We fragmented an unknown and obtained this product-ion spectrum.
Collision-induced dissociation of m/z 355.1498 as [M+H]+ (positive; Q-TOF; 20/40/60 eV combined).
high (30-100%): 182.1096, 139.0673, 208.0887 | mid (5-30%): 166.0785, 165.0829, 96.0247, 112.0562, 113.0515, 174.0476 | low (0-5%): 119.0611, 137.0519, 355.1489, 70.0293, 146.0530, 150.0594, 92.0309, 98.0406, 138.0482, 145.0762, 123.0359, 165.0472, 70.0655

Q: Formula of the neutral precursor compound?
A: C15H17F3N6O
Q: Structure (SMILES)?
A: O=C(Nc1cnn(CC(F)F)c1)N1CCN(c2ncccc2F)CC1
